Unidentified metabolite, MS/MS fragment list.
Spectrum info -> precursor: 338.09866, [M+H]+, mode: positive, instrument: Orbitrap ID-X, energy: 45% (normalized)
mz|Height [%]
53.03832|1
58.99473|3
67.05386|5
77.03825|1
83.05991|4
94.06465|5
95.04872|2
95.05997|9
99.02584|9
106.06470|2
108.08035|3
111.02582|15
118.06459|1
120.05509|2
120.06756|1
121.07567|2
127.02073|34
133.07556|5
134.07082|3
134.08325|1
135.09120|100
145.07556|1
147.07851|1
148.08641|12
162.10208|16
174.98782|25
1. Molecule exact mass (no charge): 337.0919
2. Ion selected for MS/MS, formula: C15H20N3O2S2+
3. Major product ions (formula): 174.98782 C6H7O2S2+; 162.10208 C9H12N3+; 148.08641 C8H10N3+; 135.09120 C8H11N2+; 133.07556 C8H9N2+; 111.02582 C6H7S+; 99.02584 C5H7S+; 67.05386 C5H7+
4. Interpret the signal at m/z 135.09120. C8H11N2+
5. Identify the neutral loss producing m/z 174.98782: C9H13N3
6. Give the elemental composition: C15H19N3O2S2
7. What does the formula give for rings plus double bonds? 8
8. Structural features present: sulfonamide, thiophene, pyrazole
9. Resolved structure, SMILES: Cc1cc(C)c(S(=O)(=O)N2CCC=C(c3cnn(C)c3)C2)s1
